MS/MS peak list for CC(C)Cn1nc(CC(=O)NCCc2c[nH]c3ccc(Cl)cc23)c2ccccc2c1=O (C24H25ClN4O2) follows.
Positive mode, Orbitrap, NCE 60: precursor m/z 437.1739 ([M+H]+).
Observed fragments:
30-100%: [143.073 [C10H9N+] 146.060 178.041 [C10H9ClN+]]
5-30%: [70.065 [C4H8N+] 71.073 159.055 [C9H7N2O+] 173.071 [C10H9N2O+] 187.050 [C10H7N2O2+]]
0-5%: [56.049 [C3H6N+] 103.054 131.049 155.060 [C10H7N2+] 198.091 [C13H12NO+] 215.118 [C13H15N2O+]]
